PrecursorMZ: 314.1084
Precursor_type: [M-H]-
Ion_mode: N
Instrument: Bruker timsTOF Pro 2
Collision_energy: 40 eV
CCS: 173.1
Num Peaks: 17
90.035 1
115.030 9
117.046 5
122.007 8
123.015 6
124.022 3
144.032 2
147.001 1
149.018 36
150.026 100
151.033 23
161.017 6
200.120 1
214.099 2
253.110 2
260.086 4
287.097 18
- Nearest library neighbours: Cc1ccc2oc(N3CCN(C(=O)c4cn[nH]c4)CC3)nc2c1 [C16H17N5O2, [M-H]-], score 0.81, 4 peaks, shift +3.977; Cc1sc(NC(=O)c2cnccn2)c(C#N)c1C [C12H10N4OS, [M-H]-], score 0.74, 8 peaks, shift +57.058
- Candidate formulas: C15H17N5OS (+0.9 ppm), C10H17F4N5S (+5.1 ppm), C9H22ClN5O3S (+7.9 ppm), C10H23FN3O3PS (-7.9 ppm); 42 CHNOPSFCl formulas within 10 ppm
- Best-fit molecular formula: C15H17N5OS
- MS2 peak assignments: 287.097 C14H15N4OS-, 260.086 C13H14N3OS-, 161.017 C8H5N2S-, 150.026 C7H6N2S-, 149.018 C7H5N2S-, 123.015 C6H5NS-, 122.007 C6H4NS-, 117.046 C7H5N2-
- Can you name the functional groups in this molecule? amide, nitrile, thiophene, pyrazole
- Suggested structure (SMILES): Cc1n[nH]c(C)c1CC(=O)N1CCc2c(sc(N)c2C#N)C1
